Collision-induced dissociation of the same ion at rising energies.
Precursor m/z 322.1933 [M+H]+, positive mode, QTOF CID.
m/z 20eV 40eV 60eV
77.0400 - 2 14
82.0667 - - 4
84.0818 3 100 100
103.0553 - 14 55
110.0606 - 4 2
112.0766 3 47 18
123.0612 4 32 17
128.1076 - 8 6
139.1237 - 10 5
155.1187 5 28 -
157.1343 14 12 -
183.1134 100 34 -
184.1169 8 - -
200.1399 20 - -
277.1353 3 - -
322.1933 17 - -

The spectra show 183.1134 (C9H15N2O2+) as the strongest signal at low energy, with 84.0818 (C5H10N+) taking its place at high energy.
Question: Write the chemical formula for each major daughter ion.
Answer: 200.1399 C9H18N3O2+; 183.1134 C9H15N2O2+; 157.1343 C8H17N2O+; 155.1187 C8H15N2O+; 123.0612 C8H8F+; 112.0766 C6H10NO+; 84.0818 C5H10N+
Question: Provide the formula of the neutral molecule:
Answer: C17H24FN3O2
Question: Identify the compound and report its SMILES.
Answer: CCNC(=O)C1CCCN(C(=O)NC(C)c2cccc(F)c2)C1
